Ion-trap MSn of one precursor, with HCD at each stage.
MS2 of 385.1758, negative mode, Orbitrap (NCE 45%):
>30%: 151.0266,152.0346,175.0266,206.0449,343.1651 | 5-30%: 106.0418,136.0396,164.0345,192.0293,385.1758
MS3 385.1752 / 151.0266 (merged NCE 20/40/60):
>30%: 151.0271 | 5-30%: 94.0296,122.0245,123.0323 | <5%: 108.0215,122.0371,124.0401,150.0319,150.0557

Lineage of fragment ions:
C21H25N2O5-, minus C14H20NO2 gives C7H5NO3-
adduct	[M-H]-
formula	C21H26N2O5
name	Olodaterol
smiles	c1(O)cc2c(c(C(O)CNC(C)(C)Cc3ccc(OC)cc3)c1)OCC(=O)N2
